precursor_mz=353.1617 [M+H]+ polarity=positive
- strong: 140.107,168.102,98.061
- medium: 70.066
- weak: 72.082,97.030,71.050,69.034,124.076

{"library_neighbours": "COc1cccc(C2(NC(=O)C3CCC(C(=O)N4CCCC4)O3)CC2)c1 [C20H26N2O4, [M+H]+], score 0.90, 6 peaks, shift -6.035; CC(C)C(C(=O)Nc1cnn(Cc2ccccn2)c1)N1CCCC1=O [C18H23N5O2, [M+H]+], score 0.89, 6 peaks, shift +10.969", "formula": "C19H20N4O3", "diagnostic_ions": "70.066 = pyrrolinium (proline/pyrrolidine immonium)", "smiles": "c1(-c2noc(C3CCC(C(=O)N4CCCC4)O3)n2)cc2ccccc2[nH]1", "instrument": "Bruker timsTOF Pro 2", "collision_energy": "40 eV"}
